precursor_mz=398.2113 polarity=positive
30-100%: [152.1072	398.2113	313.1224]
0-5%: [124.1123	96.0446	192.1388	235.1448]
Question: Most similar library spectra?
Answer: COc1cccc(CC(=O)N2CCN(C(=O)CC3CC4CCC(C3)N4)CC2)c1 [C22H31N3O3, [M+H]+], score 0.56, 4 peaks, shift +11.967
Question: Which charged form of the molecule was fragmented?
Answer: [M+H]+
Question: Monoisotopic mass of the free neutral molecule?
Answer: 397.2035
Question: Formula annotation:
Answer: C19H31N3O4S
Question: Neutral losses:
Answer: C5H11N (piperidine) to 313.1224
Question: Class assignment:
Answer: N-acylpyrrolidines
Question: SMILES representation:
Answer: CC(C)C1C(=O)N(S(C)(=O)=O)C2CCN(C(=O)C=CCN3CCCCC3)C12
Question: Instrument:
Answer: Orbitrap ID-X
Question: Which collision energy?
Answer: NCE 20%
